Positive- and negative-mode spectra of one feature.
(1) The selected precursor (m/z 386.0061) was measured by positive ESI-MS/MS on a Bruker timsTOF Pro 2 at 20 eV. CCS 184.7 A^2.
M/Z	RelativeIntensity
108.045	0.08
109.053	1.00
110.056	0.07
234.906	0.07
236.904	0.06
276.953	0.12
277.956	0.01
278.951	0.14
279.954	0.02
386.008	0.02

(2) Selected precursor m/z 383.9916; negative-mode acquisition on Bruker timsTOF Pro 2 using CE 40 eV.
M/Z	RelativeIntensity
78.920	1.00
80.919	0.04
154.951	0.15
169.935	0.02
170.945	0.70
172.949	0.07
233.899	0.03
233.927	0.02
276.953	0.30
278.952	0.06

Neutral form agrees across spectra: 384.9988 from 386.0061 as [M+H]+; 384.9989 from 383.9916 as [M-H]-.
{"formula": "C15H16BrNO4S", "fragments": "from the [M-H]- precursor, 276.953 C9H10BrO3S-, 170.945 C6H4BrO-, 154.951 C6H4Br-, 78.920 Br-", "smiles": "CCCOc1cc(S(=O)(=O)Nc2ccccc2O)ccc1Br"}
